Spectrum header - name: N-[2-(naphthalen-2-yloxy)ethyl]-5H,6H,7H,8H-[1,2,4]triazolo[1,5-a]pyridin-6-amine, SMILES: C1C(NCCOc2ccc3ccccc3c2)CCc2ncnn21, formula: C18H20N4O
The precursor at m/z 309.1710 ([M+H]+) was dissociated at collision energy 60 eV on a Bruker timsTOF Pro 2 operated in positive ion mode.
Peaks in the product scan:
{68.049: 30 "C4H6N+"; 78.034: 20; 80.049: 9 "C5H6N+"; 82.040: 7 "C3H4N3+"; 82.066: 39 "C5H8N+"; 83.047: 10 "C5H7O+"; 84.056: 6 "C3H6N3+"; 95.061: 16 "C5H7N2+"; 96.056: 87 "C4H6N3+"; 110.072: 7 "C5H8N3+"; 115.055: 32 "C9H7+"; 120.056: 26 "C6H6N3+"; 122.072: 100 "C6H8N3+"; 127.056: 23 "C10H7+"; 128.062: 44 "C10H8+"; 141.070: 6 "C11H9+"; 143.085: 14 "C11H11+"; 152.061: 6 "C12H8+"; 153.072: 7}
